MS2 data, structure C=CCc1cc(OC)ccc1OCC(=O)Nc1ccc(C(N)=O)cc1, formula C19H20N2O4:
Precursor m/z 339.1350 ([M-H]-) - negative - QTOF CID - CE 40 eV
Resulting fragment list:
mz,intensity
148.053,999
135.056,122
175.052,68
266.107,61
92.051,34
251.083,29
163.076,23
CCS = 191.8
